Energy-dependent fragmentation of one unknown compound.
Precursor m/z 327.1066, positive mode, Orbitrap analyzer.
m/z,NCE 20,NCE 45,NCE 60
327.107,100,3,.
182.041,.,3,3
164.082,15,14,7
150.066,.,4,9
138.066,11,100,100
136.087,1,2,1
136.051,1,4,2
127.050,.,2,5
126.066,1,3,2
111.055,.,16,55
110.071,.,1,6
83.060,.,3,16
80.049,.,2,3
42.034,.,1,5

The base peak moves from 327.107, C14H14F3N4O2+, at the lowest energy to 138.066, C6H8N3O+, at the highest.
Ion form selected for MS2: [M+H]+
What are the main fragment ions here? 164.082 C8H10N3O+, 138.066 C6H8N3O+, 111.055 C5H7N2O+, 83.060 C4H7N2+
Neutral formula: C14H13F3N4O2
Q: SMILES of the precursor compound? Cn1ccnc(N2CC(Oc3ccnc(C(F)(F)F)c3)C2)c1=O
